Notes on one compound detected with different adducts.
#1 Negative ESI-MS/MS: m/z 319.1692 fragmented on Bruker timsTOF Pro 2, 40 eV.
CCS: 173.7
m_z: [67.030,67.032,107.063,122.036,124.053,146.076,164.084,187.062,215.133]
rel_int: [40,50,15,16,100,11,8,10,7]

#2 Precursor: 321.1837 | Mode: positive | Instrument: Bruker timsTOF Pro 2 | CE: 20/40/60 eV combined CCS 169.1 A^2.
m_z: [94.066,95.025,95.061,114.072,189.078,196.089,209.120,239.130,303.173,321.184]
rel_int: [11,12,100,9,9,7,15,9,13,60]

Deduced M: 320.1765 from 319.1692 as [M-H]-; 320.1764 from 321.1837 as [M+H]+.
1. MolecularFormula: C15H21FN6O
2. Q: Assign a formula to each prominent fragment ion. from the [M-H]- precursor, 187.062 C9H7N4O-; 164.084 C8H10N3O-; 124.053 C5H6N3O-; 122.036 C5H4N3O-; 67.030 C3H3N2-
3. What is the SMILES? CN(CC1CC(F)CN1Cc1nccn1C)C(=O)c1cc[nH]n1
